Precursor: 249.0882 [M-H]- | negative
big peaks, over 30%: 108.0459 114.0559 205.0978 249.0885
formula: C12H14N2O4
fragments: 205.0978 C11H13N2O2-, 114.0559 C5H8NO2-, 108.0459 C6H6NO-
neutral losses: CO2 (carbon dioxide) to 205.0978
smiles: O=C(O)C1CCN(C(=O)Cn2ccccc2=O)C1
instrument: Bruker timsTOF Pro 2
collision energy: 20 eV
ccs: 158.0
